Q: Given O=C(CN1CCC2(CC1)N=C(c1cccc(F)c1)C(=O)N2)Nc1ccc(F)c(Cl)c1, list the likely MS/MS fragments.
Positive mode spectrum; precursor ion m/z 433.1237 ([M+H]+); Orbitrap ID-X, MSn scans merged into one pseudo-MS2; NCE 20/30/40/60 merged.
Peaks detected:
42.0338	20
53.0385	12
70.0650	41
122.0399	19
138.0713	30
158.0167	96
191.0979	65
202.0663	21
215.0384	44
219.0930	35
260.1194	85
433.1242	100
